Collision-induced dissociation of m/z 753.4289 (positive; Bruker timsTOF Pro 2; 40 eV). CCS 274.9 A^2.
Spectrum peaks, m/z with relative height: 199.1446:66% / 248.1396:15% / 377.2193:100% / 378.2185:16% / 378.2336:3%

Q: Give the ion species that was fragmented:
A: [2M+H]+
Q: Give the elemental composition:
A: C19H28N4O4
Q: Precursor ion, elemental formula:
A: C38H57N8O8+
Q: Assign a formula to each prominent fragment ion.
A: 248.1396 C13H18N3O2+, 199.1446 C10H19N2O2+
Q: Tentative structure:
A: CCN(CC(=O)Nc1ccc(NC(C)=O)cc1)CC(=O)N1CCOC(C)C1
